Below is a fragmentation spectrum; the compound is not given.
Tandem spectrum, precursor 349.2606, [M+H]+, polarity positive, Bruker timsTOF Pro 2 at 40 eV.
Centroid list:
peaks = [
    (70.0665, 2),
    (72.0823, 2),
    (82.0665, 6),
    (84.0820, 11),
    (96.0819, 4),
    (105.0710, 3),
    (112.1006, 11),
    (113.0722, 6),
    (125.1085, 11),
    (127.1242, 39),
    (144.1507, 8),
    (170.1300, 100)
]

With [M+H]+ as the ion type, we get M = 349.2606 - 1.0073 = 348.2533.
Considering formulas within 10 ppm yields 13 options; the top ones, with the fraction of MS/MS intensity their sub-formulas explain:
C16H33FN4O3 -1.0 ppm, 39%
C19H32N4O2 +2.3 ppm, 41%
C12H29FN10O +6.7 ppm, 39%
C16H36N4O2S -7.4 ppm, 39%
In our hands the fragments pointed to C19H32N4O2: +2.3 ppm, RDBE 6.
Can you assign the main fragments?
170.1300 C8H16N3O+, loss of C11H17NO
144.1507 C7H18N3+, loss of C12H15NO2
127.1242 C7H15N2+, loss of C12H18N2O2
125.1085 C7H13N2+, loss of C12H20N2O2
113.0722 C5H9N2O+, loss of C14H24N2O
112.1006 C6H12N2+, loss of C13H21N2O2
84.0820 C5H10N+, loss of C14H23N3O2
For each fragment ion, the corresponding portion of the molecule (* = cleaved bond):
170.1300 *C(=O)NCC1CN(C)CCN1C
144.1507 *NCC1CN(C)CCN1C
127.1242 *CC1CN(C)CCN1C
125.1085 *CC1CN(C)CCN1C
Pretty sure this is 1-[(1,4-dimethylpiperazin-2-yl)methyl]-3-({3-[(propan-2-yloxy)methyl]phenyl}methyl)urea, C19H32N4O2, SMILES CC(C)OCc1cccc(CNC(=O)NCC2CN(C)CCN2C)c1.
